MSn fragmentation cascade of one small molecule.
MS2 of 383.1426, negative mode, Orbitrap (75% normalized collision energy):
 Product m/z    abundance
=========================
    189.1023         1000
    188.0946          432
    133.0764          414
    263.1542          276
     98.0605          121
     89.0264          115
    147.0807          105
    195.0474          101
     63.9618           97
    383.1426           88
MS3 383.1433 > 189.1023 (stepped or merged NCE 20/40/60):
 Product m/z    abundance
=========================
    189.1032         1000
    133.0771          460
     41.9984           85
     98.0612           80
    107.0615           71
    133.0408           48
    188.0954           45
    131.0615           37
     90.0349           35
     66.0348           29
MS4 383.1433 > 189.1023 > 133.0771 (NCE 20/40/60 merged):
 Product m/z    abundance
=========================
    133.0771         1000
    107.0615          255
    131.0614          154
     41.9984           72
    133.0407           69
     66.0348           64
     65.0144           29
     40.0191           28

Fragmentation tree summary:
C21H23N2O3S- -(C10H10O2S)-> C11H13N2O- -(C3H4O)-> C8H9N2-
1. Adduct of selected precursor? [M-H]-
2. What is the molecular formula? C21H24N2O3S
3. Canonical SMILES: O=C1CCCCN1c1cccc(NS(=O)(=O)c2ccc3c(c2)CCCC3)c1
